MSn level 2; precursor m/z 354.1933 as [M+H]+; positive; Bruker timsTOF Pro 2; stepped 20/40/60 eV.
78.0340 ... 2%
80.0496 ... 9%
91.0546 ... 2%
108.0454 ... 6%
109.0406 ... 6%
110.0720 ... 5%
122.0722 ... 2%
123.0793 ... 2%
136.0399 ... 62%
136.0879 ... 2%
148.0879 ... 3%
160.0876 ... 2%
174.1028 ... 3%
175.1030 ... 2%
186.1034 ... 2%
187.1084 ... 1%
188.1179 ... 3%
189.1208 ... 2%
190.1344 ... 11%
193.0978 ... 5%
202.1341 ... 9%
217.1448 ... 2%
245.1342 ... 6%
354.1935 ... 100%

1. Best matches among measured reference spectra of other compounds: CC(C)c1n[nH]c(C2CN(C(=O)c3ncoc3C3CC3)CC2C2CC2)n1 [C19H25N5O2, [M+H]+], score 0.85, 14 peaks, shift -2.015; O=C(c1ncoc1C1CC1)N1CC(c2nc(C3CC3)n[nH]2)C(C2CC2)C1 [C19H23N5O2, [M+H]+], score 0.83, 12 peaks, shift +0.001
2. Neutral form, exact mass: 353.1852
3. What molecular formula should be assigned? C19H23N5O2
4. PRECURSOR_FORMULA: C19H24N5O2+
5. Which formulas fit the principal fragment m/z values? 202.1341 C12H16N3+; 190.1344 C11H16N3+; 136.0399 C7H6NO2+; 108.0454 C6H6NO+; 80.0496 C5H6N+
6. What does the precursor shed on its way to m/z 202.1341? C7H8N2O2
7. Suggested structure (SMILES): O=C(c1coc(C2CC2)n1)N1CC(c2nc(C3CC3)n[nH]2)C(C2CC2)C1
